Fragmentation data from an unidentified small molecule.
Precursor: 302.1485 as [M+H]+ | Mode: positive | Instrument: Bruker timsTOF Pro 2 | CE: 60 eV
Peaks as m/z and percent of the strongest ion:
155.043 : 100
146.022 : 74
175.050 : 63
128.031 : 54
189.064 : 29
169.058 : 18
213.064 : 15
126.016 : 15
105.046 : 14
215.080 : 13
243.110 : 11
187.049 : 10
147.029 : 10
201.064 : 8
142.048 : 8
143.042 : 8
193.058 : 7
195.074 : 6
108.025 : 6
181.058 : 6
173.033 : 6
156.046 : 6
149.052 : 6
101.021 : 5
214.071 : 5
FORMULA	C14H18F3N3O
NAME	N-({1-[6-(trifluoromethyl)pyridin-2-yl]piperidin-4-yl}methyl)acetamide
SMILES	CC(=O)NCC1CCN(c2cccc(C(F)(F)F)n2)CC1
